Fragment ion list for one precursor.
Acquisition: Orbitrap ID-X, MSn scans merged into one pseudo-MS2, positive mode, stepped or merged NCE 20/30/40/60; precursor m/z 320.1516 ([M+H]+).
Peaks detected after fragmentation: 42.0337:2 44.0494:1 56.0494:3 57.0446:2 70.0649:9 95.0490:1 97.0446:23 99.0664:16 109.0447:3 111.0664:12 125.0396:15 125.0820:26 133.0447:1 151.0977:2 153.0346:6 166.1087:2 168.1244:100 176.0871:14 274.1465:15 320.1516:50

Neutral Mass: 319.1445
Precursor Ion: C15H19FN5O2+
Fragments: 168.1244 C7H14N5+; 125.0820 C5H9N4+; 125.0396 C7H6FO+; 99.0664 C3H7N4+; 97.0446 C6H6F+
Diagnostic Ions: 109.0447 = fluorobenzyl
Formula: C15H18FN5O2
Rdbe: 9
Groups: carboxylic acid; tertiary amine; benzene ring; piperazine; aryl fluoride
Smiles: Cn1cnnc1N1CCN(C(C(=O)O)c2ccc(F)cc2)CC1
